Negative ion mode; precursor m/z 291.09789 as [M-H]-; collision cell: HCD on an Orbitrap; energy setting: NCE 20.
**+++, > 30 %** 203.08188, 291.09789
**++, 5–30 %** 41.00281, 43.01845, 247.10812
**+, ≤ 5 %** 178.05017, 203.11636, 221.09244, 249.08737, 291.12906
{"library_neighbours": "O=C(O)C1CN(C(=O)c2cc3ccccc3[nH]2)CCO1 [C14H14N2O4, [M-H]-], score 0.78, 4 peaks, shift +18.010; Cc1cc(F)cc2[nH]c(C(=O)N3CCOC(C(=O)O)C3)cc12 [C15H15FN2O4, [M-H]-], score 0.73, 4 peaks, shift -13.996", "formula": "C14H16N2O5", "fragments": "247.10812 C13H15N2O3-, 203.08188 C11H11N2O2-, 43.01845 C2H3O-, 41.00281 C2HO-", "smiles": "CC(=O)Nc1ccc(C(=O)N2CCOC(C(=O)O)C2)cc1"}
